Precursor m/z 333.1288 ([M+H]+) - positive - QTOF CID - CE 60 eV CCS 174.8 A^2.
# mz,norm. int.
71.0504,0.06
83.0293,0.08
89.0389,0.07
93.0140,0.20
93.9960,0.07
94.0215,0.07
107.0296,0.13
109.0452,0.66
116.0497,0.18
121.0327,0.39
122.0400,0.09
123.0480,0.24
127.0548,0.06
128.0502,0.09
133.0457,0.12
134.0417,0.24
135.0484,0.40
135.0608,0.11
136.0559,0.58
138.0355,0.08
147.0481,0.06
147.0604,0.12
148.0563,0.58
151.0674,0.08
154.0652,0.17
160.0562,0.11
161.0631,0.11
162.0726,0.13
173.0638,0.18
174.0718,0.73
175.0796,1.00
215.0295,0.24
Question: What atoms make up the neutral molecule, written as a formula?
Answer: C14H21FN2O4S
Question: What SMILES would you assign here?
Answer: c1(F)cc(S(=O)(=O)NC)ccc1N1CC(OC)CC1COC
